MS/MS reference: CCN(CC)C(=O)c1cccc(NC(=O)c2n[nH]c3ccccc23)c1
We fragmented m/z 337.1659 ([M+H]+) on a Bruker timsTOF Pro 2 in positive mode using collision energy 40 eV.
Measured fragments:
90.0342 (40), 92.0498 (54), 100.0761 (40), 117.0451 (47), 120.0447 (369), 145.0401 (999), 193.1342 (232), 236.0826 (108), 264.0769 (62)
CCS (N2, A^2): 186.0
